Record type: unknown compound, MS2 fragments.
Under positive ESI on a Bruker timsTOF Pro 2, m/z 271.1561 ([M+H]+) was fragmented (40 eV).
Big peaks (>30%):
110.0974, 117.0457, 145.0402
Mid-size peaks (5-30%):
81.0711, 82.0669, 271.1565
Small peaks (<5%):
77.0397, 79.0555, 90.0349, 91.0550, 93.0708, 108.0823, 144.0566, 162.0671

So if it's [M+H]+, the molecule itself is 271.1561 - 1.0073 = 270.1488 Da.
Mass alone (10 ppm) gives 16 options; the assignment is C15H18N4O, error +2.8 ppm, RDBE 9.
Which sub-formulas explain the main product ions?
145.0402 C8H5N2O+, loss of C7H14N2
117.0457 C7H5N2+, loss of C8H14N2O
110.0974 C7H12N+, loss of C8H7N3O
93.0708 C7H9+, loss of C8H10N4O
90.0349 C6H4N+, loss of C9H15N3O
82.0669 C5H8N+, loss of C10H11N3O
81.0711 C6H9+, loss of C9H10N4O
Conclusion: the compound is O=C(NC12CCCC1NCC2)c1cc2cccn2cn1, formula C15H18N4O.
